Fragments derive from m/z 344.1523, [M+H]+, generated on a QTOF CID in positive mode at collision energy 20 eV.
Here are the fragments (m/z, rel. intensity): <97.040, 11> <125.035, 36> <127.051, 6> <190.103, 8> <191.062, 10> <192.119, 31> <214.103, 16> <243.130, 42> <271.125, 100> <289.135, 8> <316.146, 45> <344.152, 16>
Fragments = 192.119 C12H15FN+; 190.103 C12H13FN+
Formula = C17H18FN5O2
Smiles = NC(=O)Cn1cc(C(=O)N2CC3(CCCC3)c3c(F)cccc32)nn1
Name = 2-[4-({4'-fluoro-1',2'-dihydrospiro[cyclopentane-1,3'-indol]-1'-yl}carbonyl)-1H-1,2,3-triazol-1-yl]acetamide
